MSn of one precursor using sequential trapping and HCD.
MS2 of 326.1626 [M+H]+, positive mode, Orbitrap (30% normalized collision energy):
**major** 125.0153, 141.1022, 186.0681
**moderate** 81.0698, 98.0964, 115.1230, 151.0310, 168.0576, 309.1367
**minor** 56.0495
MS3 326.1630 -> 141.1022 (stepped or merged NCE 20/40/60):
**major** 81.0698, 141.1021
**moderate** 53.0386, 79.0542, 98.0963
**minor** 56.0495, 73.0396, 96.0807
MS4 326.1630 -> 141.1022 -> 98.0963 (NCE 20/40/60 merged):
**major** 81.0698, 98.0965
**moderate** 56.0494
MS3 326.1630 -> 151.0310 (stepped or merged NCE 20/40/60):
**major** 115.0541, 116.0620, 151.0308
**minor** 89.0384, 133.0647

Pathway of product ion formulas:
C16H25ClN3O2+ -(C9H12ClNO)-> C7H13N2O+ -(CHNO)-> C6H12N+
C16H25ClN3O2+ -(C7H17N3O2)-> C9H8Cl+
Which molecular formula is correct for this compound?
C16H24ClN3O2
In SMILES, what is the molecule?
NC1CCCC1CNC(=O)NCC(CO)c1ccc(Cl)cc1
